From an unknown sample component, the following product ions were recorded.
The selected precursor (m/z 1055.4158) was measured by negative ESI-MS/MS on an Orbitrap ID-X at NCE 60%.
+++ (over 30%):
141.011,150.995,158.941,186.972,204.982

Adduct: [M-H]-
Formula: C52H74Cl2O18
Groups: ester, lactone, phenol, alcohol, methoxy, benzene ring, aryl chloride
Smiles: C(C)c1c(Cl)c(O)c(Cl)c(O)c1C(=O)OC1C(C)OC(OCC2=CC=CCC(O)C(C)=CC(CC)C(OC3OC(C)(C)C(OC(=O)C(C)C)C(O)C3O)C(C)=CC(C)=CCC(C(C)O)OC2=O)C(OC)C1O
Name: Fidaxomicin
